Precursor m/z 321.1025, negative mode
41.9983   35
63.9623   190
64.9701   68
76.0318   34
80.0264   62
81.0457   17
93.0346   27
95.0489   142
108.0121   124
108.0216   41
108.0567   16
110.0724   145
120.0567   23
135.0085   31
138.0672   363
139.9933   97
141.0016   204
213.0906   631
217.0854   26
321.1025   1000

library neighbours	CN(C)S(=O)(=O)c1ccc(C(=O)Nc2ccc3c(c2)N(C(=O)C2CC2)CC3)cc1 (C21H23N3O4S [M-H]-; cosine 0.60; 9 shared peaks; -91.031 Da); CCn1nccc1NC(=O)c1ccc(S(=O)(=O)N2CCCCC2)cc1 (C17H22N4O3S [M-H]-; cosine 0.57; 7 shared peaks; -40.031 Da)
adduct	[M-H]-
candidate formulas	C14H18N4O3S (-0.6 ppm), C8H17F3N4O6 (-0.8 ppm), C11H16F2N4O5 (+2.8 ppm), C10H21ClF2N2O5 (-2.9 ppm), C11H19FN4O4S (-4.1 ppm); 30 CHNOPSFCl formulas within 5 ppm
formula	C14H18N4O3S
fragments	213.0906 C12H11N3O-, 141.0016 C6H5O2S-, 138.0672 C6H8N3O-
groups	amide; sulfonamide; benzene ring; pyrazole
smiles	c1cc(S(=O)(=O)N(C)C)ccc1C(=O)Nc1cc(C)nn1C
instrument	Orbitrap ID-X, MSn scans merged into one pseudo-MS2
collision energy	merged NCE 20/40/45/60
